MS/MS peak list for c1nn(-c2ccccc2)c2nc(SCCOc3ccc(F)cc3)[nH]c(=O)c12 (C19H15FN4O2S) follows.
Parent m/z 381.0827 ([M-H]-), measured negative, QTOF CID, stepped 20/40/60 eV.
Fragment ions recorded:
# High (over 30%)
111.0253 [C6H4FO-], 269.0510
# Mid (5 to 30%)
243.0344 [C11H7N4OS-]
# Low (up to 5%)
91.0184 [C6H3O-], 141.0457, 211.0621 [C11H7N4O-]
